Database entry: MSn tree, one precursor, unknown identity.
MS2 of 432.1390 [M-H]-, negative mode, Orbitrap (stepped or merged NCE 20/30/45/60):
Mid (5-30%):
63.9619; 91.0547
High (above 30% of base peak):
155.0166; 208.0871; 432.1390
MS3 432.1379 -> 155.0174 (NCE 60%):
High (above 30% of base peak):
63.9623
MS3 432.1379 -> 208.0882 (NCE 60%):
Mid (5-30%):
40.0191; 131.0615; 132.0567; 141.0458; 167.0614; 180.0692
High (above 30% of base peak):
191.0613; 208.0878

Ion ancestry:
C24H22N3O3S- -(C17H15N3O)-> C7H7O2S-
C24H22N3O3S- -(C11H12O3S)-> C13H10N3-
{"formula": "C24H23N3O3S", "smiles": "Cc1ccc(S(=O)(=O)CCCC(=O)Nc2ccccc2-c2nc3ccccc3[nH]2)cc1"}
